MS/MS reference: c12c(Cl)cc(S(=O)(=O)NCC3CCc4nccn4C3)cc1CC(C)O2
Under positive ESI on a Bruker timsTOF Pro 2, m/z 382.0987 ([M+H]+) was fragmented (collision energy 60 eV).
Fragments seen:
MZ 121.076 INT 100 | MZ 95.061 INT 30 | MZ 96.068 INT 21 |
MZ 82.052 INT 17 | MZ 167.026 INT 11 | MZ 107.061 INT 11 |
MZ 81.045 INT 9 | MZ 103.055 INT 9 | MZ 183.021 INT 7 |
MZ 119.061 INT 5 | MZ 132.057 INT 5 | MZ 135.092 INT 4 |
MZ 133.076 INT 4 | MZ 106.053 INT 3 | MZ 131.049 INT 3
CCS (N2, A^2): 191.4
